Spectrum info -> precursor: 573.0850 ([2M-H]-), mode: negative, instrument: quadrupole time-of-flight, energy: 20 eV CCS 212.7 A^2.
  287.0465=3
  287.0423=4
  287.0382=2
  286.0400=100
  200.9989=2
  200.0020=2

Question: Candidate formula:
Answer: C11H13NO6S
Question: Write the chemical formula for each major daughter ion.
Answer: 286.0400 C11H12NO6S-
Question: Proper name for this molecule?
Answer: 3-(1,3-dioxaindane-4-sulfonamido)butanoic acid
Question: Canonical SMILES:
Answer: CC(CC(=O)O)NS(=O)(=O)c1cccc2c1OCO2
